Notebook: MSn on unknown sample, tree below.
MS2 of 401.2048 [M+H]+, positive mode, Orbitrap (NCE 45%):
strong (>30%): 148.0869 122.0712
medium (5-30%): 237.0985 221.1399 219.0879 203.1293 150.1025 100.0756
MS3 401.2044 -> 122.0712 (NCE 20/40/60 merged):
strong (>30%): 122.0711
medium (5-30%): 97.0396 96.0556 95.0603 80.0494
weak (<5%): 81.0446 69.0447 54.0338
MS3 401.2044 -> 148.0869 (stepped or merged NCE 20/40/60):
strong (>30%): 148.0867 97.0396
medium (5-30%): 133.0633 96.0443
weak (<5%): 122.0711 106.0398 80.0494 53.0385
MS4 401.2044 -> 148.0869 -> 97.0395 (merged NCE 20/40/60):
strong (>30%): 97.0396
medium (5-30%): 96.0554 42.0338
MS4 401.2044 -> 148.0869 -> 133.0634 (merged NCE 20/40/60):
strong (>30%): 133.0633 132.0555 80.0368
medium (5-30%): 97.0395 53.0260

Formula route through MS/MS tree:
C18H25N8O3+ -(C12H17N5O3)-> C6H8N3+
C18H25N8O3+ -(C10H15N5O3)-> C8H10N3+ -(CH3)-> C7H7N3+
formula	C18H24N8O3
smiles	Cn1c(=O)c2c(ncn2CC(O)CN2CCN(c3ncccn3)CC2)n(C)c1=O
